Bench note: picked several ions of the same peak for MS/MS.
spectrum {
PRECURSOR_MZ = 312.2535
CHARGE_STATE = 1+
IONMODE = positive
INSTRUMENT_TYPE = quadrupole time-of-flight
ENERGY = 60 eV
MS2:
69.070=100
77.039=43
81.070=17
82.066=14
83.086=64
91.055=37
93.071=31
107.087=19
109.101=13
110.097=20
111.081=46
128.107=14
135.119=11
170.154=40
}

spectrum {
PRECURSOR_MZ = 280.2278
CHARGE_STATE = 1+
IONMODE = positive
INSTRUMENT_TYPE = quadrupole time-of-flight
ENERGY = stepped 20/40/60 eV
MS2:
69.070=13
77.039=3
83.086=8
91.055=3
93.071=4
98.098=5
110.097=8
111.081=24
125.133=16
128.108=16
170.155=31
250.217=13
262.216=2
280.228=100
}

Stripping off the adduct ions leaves 311.2462 from 312.2535 as [M+H]+; 311.2467 from 280.2278 as [M+H-CH3OH]+.
Best-fit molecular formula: C18H33NO3
Which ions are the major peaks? from the [M+H-CH3OH]+ precursor, 170.155 C10H20NO+; 128.108 C7H14NO+; 125.133 C9H17+; 111.081 C7H11O+; 69.070 C5H9+
Proposed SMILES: COC1(C(C)NC(=O)C2CC(C)CC(C)(C)C2)CCOCC1
